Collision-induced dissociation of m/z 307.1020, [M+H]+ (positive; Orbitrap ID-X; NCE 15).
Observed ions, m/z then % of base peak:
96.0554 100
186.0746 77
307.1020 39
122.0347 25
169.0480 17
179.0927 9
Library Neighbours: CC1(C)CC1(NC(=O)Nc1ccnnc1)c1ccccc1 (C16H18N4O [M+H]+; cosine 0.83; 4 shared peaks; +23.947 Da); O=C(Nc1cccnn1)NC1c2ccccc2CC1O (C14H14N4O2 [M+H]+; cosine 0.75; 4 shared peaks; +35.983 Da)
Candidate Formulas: C10H20F2O6S (-0.5 ppm), C14H15FN4OS (-1.1 ppm), C8H14F4N4O4 (-1.3 ppm), C16H16ClFN2O (+3.9 ppm), C11H21F3O2S2 (+4.0 ppm); 26 CHNOPSFCl formulas within 5 ppm
Formula: C14H15FN4OS
Smiles: C(CCSc1ccc(F)cc1)NC(=O)Nc1ncccn1
